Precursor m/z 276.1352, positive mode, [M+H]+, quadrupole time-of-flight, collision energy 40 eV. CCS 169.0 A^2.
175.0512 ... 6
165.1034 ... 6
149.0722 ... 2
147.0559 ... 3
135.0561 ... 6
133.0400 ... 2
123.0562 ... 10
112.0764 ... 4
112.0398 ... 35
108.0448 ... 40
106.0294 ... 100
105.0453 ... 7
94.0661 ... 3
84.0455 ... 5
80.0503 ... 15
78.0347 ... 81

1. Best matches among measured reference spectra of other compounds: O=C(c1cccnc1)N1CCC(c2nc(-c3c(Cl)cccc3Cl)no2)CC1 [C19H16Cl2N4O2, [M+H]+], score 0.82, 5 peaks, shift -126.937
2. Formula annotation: C14H17N3O3
3. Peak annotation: 112.0398 C5H6NO2+; 108.0448 C6H6NO+; 106.0294 C6H4NO+; 80.0503 C5H6N+; 78.0347 C5H4N+
4. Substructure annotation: amide; imide; pyridine
5. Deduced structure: CCCN(C(=O)c1cccnc1)C1CC(=O)N(C)C1=O
